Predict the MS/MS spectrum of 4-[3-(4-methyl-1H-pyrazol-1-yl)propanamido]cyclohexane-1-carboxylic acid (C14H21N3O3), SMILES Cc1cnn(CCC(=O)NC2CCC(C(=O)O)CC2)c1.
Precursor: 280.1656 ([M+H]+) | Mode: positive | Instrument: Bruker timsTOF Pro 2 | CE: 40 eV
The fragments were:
m/z 72.0453 | 14.0 [C3H6NO+]; 79.0552 | 13.8 [C6H7+]; 81.0707 | 89.6 [C6H9+]; 83.0611 | 100.0 [C4H7N2+]; 95.0615 | 3.8 [C5H7N2+]; 109.0653 | 13.7 [C7H9O+]; 126.0922 | 7.2 [C7H12NO+]; 127.0759 | 6.3 [C7H11O2+]; 137.0715 | 15.0 [C7H9N2O+]; 152.1082 | 8.5 [C9H14NO+]; 198.1129 | 5.6 [C10H16NO3+]
CCS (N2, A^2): 171.3
